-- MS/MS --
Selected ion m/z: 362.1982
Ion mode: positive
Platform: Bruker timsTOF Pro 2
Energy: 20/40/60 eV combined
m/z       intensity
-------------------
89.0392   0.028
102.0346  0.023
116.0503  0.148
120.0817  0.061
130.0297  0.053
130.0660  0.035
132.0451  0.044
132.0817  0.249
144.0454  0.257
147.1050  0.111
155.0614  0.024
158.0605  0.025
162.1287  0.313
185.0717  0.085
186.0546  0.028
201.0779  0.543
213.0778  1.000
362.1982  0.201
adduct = [M+H]+
neutral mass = 361.1903
precursor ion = C21H24N5O+
fragments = 213.0778 C11H9N4O+; 201.0779 C10H9N4O+; 162.1287 C11H16N+
formula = C21H23N5O
rdbe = 13
groups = aniline nitrogen; benzene ring; pyrimidine
smiles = CCC(C)c1ccccc1NCc1nnc2n(C)c(=O)c3ccccc3n12
